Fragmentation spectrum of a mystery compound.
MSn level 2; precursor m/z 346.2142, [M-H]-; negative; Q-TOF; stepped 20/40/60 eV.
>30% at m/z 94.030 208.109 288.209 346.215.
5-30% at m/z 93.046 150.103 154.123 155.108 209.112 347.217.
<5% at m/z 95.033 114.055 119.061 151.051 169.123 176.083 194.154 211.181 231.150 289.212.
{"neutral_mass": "347.2209", "formula": "C19H29N3O3", "smiles": "CC(CNC(=O)C1CCC(C)(C)CC1)NC(=O)COc1cccnc1"}
